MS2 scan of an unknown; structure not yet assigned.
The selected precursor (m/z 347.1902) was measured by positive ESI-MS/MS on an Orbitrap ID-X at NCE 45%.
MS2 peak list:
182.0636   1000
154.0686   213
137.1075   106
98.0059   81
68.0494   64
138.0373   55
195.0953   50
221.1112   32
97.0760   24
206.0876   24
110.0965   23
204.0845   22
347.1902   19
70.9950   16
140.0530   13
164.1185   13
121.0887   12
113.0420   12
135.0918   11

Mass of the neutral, [M+H]+ basis: 347.1902 - 1.0073 = 346.1829 Da
Formula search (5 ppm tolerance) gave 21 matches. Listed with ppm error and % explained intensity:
C18H26N4OS +0.6 ppm, 100%
C15H27FN4O2S -2.7 ppm, 99%
C16H31N2O2PS -4.2 ppm, 98%
Fragment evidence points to C18H26N4OS; deviation +0.6 ppm, 8 rings plus double bonds.
Explaining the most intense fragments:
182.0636 C9H12NOS+, loss of C9H15N3
154.0686 C8H12NS+, loss of C10H15N3O
138.0373 C7H8NS+, loss of C11H19N3O
137.1075 C8H13N2+, loss of C10H14N2OS
98.0059 C4H4NS+, loss of C14H23N3O
Product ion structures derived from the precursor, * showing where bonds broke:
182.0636 *C(=O)c1sc(C(C)(C)C)nc1C
154.0686 *c1sc(C(C)(C)C)nc1C
137.1075 *Cc1cnc(C(C)C)nc1
98.0059 *c1nc(C)c(*)s1
This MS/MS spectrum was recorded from Cc1nc(C(C)(C)C)sc1C(=O)N(C)Cc1cnc(C(C)C)nc1, which has the formula C18H26N4OS.
